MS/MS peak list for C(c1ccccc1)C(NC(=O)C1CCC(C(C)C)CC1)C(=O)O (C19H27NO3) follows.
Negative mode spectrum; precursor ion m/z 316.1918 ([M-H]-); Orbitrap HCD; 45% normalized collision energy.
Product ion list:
big peaks: 91.0552; 147.0452; 164.0716; 168.1393
mid-size peaks: 41.9983; 72.0089
small peaks: 103.0553; 166.1237; 180.1393; 270.1859; 316.1908
